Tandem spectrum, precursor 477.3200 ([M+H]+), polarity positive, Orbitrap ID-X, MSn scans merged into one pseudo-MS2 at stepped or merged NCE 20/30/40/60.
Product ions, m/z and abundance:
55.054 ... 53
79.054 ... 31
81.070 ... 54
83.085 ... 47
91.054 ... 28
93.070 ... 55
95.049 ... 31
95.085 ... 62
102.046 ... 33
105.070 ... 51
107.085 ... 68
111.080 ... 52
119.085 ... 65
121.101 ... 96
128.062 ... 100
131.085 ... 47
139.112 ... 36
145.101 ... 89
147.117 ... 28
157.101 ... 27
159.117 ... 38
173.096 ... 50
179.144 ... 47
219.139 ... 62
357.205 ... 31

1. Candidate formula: C28H44O6
2. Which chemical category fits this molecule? Steroids and steroid derivatives / Bile acids, alcohols and derivatives
3. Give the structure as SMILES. C=C(CC(O)C(C)(O)C1CCC2(O)C3=CC(=O)C4CC(O)C(O)CC4(C)C3CCC12C)C(C)C
4. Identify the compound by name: Ergosta-7,24(28)-dien-6-one, 2,3,14,20,22-pentahydroxy-, (2beta,3beta,5beta,22R)-
5. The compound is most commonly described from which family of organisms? Polyporaceae
